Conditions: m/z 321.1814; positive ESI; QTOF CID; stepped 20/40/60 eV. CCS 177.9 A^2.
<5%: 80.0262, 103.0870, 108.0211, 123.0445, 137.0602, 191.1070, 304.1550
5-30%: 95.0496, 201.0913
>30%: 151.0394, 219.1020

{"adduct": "[M+H]+", "candidate_formulas": "C17H24N2O4 (+1.6 ppm), C11H25N6O3P (+4.8 ppm), C15H23F3N2O2 (+9.2 ppm); 27 CHNOPSFCl formulas within 10 ppm", "formula": "C17H24N2O4", "groups": "amide; methoxy; benzene ring", "smiles": "COc1ccc(C(=O)N(C)CCC(N)=O)c(OC2CCCC2)c1"}
